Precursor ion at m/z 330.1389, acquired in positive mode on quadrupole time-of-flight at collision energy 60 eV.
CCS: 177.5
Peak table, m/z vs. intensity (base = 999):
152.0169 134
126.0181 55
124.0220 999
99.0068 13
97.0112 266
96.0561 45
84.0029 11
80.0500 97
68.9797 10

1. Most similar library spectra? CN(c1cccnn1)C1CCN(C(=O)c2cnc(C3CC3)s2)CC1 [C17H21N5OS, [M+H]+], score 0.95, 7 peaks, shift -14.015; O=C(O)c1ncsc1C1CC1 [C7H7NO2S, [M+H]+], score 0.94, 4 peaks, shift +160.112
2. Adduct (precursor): [M+H]+
3. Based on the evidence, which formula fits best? C16H19N5OS
4. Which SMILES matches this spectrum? O=C(c1cnc(C2CC2)s1)N1CCC(Nc2cccnn2)CC1
